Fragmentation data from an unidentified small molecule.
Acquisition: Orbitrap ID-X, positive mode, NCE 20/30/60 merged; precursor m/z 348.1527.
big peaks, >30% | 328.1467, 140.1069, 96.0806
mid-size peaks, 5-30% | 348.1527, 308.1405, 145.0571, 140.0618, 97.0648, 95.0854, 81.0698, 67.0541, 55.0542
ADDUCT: [M+H]+
NEUTRAL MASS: 347.1457
PRECURSOR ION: C15H21F3N3O3+
FRAGMENTS: 328.1467 C15H20F2N3O3+, 145.0571 C6H7F2N2+, 140.1069 C8H14NO+, 96.0806 C6H10N+, 81.0698 C6H9+
NEUTRAL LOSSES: FH (hydrogen fluoride) to 328.1467
FORMULA: C15H20F3N3O3
RDBE: 6
GROUPS: carboxylic acid, amide, piperidine, pyrazole, trifluoromethyl
SMILES: Cn1cc(CC(=O)N2CCCC(CCC(=O)O)C2)c(C(F)(F)F)n1
